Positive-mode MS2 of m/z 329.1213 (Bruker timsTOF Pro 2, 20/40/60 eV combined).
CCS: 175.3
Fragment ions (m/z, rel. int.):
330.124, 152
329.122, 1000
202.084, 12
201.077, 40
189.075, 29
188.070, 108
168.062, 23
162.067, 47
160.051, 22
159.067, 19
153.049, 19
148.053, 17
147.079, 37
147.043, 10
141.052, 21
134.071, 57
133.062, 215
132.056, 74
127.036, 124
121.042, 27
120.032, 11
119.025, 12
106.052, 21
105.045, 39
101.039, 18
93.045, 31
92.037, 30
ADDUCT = [M+H]+
FORMULA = C17H14F2N4O
GROUPS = amide; benzene ring; pyridine; aryl fluoride
SMILES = Cc1nnc2ccc(C(=O)NC3CC3c3c(F)cccc3F)cn12
